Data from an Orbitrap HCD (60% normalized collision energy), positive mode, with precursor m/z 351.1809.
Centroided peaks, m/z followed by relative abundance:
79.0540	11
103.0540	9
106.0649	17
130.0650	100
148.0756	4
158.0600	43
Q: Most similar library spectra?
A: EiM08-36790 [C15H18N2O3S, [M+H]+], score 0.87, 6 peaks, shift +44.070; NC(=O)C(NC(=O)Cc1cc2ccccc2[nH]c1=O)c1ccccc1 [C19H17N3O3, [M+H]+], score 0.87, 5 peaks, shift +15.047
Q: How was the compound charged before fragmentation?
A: [M+H]+
Q: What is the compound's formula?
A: C20H22N4O2
Q: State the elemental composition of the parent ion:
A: C20H23N4O2+
Q: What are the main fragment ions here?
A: 158.0600 C10H8NO+, 148.0756 C9H10NO+, 130.0650 C9H8N+
Q: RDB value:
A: 12
Q: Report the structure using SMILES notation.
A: c1c(C)cc2ccc(C(=O)NCc3cccc(N4CCOCC4)n3)cn12
